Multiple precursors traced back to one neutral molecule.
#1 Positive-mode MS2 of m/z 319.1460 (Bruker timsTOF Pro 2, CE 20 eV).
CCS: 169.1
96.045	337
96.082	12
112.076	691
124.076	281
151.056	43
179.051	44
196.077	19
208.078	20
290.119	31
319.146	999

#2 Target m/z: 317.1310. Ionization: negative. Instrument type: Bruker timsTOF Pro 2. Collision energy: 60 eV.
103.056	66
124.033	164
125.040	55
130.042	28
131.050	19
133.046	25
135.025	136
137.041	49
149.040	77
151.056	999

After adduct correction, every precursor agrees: 318.1387 from 319.1460 as [M+H]+, 318.1383 from 317.1310 as [M-H]-.
Formula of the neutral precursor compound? C17H19FN2O3
Which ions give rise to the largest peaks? from the [M-H]- precursor, 151.056 C9H8FO-; 137.041 C8H6FO-; 135.025 C8H4FO-; 124.033 C7H5FO-; 103.056 C8H7-
Enter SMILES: c1cc(F)cc2c1OCC(C(=O)NCc1c(CC)noc1C)C2
